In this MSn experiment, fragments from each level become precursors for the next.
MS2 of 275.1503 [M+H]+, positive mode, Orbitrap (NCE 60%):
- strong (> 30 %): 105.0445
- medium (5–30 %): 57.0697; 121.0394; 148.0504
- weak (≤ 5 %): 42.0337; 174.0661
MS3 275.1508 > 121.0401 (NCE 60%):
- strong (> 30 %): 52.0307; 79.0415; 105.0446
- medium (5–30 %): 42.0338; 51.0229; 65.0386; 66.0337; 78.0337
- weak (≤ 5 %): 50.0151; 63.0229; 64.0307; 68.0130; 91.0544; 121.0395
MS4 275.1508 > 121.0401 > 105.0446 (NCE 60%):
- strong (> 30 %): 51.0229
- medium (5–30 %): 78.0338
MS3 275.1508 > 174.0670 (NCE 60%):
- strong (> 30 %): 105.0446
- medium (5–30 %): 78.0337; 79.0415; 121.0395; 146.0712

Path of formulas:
C14H19N4O2+ -(C5H11NO)-> C9H8N3O+
Chemical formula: C14H18N4O2. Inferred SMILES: CC(NC(=O)C(C)(C)C)c1nc(-c2ccncc2)no1.
